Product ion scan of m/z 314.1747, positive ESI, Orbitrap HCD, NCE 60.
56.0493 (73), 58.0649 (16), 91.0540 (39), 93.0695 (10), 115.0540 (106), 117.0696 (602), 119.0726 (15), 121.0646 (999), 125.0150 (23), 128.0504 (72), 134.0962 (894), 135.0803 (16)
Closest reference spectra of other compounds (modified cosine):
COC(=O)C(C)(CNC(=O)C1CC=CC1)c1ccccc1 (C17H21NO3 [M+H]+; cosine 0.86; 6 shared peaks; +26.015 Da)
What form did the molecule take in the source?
[M+H]+
Neutral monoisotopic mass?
313.1678
Suggest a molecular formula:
C19H23NO3
Tentative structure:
COc1ccc(CCC(=O)NCC(C)(O)c2ccccc2)cc1
